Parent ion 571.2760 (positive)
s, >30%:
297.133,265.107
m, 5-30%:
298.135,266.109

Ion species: [2M+Na]+
Which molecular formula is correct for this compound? C14H18N4O2
Which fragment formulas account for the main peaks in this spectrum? 297.133 C14H18N4NaO2+; 265.107 C13H14N4NaO+
Compound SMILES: COC(C)(C(=O)Nc1nc(C)n(C)n1)c1ccccc1
Instrument: Bruker timsTOF Pro 2
CE: 40 eV
Collision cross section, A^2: 240.6
